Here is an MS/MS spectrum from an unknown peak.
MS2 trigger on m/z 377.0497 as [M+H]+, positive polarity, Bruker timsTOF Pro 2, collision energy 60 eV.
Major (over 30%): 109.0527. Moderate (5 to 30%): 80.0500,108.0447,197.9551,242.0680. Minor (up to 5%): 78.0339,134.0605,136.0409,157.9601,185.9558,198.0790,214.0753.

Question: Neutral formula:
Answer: C17H17BrN2O3
Question: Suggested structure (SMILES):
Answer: Cn1ccc(C(=O)N2CC(C)(C)Oc3cc(Br)ccc32)cc1=O
